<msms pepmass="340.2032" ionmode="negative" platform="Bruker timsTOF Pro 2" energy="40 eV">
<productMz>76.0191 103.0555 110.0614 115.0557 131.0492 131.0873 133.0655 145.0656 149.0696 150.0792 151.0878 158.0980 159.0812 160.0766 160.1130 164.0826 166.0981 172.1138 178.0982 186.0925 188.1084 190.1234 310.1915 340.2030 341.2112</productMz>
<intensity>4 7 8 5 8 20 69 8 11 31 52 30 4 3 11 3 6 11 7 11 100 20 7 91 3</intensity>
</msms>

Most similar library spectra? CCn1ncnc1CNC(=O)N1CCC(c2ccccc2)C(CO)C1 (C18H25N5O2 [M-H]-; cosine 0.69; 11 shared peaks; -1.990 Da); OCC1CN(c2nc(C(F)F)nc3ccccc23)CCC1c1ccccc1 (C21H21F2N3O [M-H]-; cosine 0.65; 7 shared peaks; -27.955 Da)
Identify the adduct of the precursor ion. [M-H]-
Which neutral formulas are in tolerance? C20H27N3O2 (+0.4 ppm), C19H32ClNO2 (-4.9 ppm), C13H24FN9O (+5.0 ppm), C14H32ClN3O4 (+6.9 ppm), C13H32N3O5P (+7.4 ppm); 27 CHNOPSFCl formulas within 10 ppm
Formula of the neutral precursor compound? C20H27N3O2
Fragment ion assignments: 188.1084 C12H14NO-; 158.0980 C11H12N-; 151.0878 C8H11N2O-; 150.0792 C8H10N2O-; 133.0655 C9H9O-
What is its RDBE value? 9
What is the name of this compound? 5-{[(3R,4R)-3-(hydroxymethyl)-4-phenylpiperidin-1-yl]methyl}-N,N-dimethyl-1H-pyrrole-2-carboxamide
Candidate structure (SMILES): CN(C)C(=O)c1ccc(CN2CCC(c3ccccc3)C(CO)C2)[nH]1
